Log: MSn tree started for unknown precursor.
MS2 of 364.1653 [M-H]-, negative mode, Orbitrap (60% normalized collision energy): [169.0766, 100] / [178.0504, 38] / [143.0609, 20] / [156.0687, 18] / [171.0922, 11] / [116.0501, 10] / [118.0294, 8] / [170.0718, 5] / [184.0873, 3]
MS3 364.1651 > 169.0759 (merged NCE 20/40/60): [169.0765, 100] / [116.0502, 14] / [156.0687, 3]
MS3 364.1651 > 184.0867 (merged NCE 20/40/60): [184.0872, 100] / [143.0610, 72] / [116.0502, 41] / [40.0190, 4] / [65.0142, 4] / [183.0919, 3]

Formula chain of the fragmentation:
C21H22N3O3- -(C10H13NO3)-> C11H9N2-
C21H22N3O3- -(C10H12O3)-> C11H10N3-
Q: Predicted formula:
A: C21H23N3O3
Q: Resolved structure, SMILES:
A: COC(=O)c1cc(CNC(C)c2ncc(-c3ccccc3)[nH]2)ccc1OC
